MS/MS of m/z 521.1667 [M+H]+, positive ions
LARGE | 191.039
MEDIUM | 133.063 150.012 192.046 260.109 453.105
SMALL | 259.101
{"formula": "C27H28N4O3S2", "smiles": "Cc1cc(OCc2nnc(SC3CCCC3)n2-c2cccnc2)ccc1-c1ccc(S(C)(=O)=O)cc1", "instrument": "Orbitrap ID-X", "collision_energy": "30% (normalized)"}
